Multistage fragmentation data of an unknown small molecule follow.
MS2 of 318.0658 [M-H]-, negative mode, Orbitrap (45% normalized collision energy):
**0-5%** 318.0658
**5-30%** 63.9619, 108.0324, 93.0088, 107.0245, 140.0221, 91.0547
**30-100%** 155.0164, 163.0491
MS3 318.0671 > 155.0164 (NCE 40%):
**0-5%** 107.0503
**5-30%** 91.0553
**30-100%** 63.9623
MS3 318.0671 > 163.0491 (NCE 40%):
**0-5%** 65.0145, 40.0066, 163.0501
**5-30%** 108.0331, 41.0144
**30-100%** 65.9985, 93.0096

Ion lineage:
C13H12N5O3S- -(C6H5N5O)-> C7H7O2S-
C13H12N5O3S- -(C7H7O2S)-> C6H5N5O-
Empirical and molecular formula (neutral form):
C13H13N5O3S
Structure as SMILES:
S(=O)(=O)(Nc1nc2nc(C)cc(=O)n2[nH]1)c1ccc(C)cc1
